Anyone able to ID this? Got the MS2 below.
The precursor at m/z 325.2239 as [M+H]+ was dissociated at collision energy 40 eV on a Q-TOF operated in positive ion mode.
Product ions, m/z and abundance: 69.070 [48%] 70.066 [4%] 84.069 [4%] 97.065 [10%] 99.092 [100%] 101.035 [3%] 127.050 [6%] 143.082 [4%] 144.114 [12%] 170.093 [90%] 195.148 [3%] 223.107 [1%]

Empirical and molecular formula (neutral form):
C16H28N4O3
SMILES:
CCCNC(=O)NC(=O)CN1CCN(C(=O)C2CCCC2)CC1
Identity:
1-[2-(4-cyclopentanecarbonylpiperazin-1-yl)acetyl]-3-propylurea
